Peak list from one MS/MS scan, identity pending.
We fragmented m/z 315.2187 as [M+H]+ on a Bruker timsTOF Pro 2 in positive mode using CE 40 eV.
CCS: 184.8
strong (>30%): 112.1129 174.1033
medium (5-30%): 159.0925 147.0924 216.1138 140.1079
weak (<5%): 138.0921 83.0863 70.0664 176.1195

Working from [M+H]+: M = 315.2187 - 1.0073 = 314.2114 Da.
10 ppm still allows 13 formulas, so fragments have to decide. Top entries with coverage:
C18H26N4O +2.4 ppm, 100%
C16H31N2O2P -2.8 ppm, 53%
C8H24F2N10O +3.7 ppm, 97%
C13H26F4N4 +6.6 ppm, 52%
C11H23FN10 +7.3 ppm, 55%
Best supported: C18H26N4O, mass error +2.4 ppm, RDBE 8.
Sub-formulas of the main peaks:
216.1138 C12H14N3O+, loss of C6H13N
174.1033 C10H12N3+, loss of C8H15NO
159.0925 C10H11N2+, loss of C8H16N2O
147.0924 C9H11N2+, loss of C9H16N2O
140.1079 C8H14NO+, loss of C10H13N3
112.1129 C7H14N+, loss of C11H13N3O
Here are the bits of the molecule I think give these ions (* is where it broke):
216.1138 *CC(=O)NCc1nc2cc(C)ccc2n1C
174.1033 *NCc1nc2cc(C)ccc2n1C
159.0925 *Cc1nc2cc(C)ccc2n1C
147.0924 *c1nc2cc(C)ccc2n1C
These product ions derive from Cc1ccc2c(c1)nc(CNC(=O)CN1CCC(C)(C)C1)n2C, molecular formula C18H26N4O.
